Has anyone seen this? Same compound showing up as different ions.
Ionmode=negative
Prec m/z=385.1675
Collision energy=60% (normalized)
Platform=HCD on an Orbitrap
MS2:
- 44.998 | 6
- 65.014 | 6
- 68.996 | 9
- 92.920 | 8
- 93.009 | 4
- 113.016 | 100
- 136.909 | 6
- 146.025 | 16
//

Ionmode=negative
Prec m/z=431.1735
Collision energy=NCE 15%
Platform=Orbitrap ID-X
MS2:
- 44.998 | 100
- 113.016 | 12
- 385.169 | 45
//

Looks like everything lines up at 386.1748 from 385.1675 as [M-H]-, 386.1753 from 431.1735 as [M+HCOO]- neutral.
{"formula": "C20H23FN4O3", "fragments": "from the [M-H]- precursor, 146.025 C8H4NO2-; 113.016 C4H2FN2O-; 93.009 C4HN2O-; 65.014 C3HN2-", "smiles": "COc1cccc(NC(=O)N2CC3CCCC3(COc3ncc(F)cn3)C2)c1"}
